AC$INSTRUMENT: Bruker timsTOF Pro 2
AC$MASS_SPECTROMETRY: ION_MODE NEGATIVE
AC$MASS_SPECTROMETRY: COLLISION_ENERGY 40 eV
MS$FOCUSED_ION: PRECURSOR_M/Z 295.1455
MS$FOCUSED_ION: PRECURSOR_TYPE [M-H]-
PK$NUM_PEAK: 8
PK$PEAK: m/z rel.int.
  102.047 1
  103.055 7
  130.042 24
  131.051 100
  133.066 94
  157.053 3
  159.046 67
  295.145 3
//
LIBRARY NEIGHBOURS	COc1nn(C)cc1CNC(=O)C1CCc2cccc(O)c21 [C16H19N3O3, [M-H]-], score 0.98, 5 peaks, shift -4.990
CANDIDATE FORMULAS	C18H20N2O2 (+1.0 ppm), C11H20N8S (-1.3 ppm), C12H26Cl2N4 (-2.3 ppm), C13H20F4N2O (+5.4 ppm), C11H17FN8O (+6.2 ppm); 24 CHNOPSFCl formulas within 10 ppm
FORMULA	C18H20N2O2
GROUPS	amide, phenol, benzene ring, pyridine
SMILES	O=C(NCCCc1cccnc1)C1CCc2cccc(O)c21
